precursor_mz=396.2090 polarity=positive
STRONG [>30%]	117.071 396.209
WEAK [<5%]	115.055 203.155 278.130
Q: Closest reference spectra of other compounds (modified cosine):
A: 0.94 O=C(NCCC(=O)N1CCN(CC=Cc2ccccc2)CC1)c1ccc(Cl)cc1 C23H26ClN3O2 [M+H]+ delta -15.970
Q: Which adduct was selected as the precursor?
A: [M+H]+
Q: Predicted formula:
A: C23H26FN3O2
Q: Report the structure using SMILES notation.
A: O=C(NCCC(=O)N1CCN(CC=Cc2ccccc2)CC1)c1ccc(F)cc1
Q: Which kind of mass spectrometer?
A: Bruker timsTOF Pro 2
Q: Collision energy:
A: 20 eV
Q: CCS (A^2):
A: 191.8
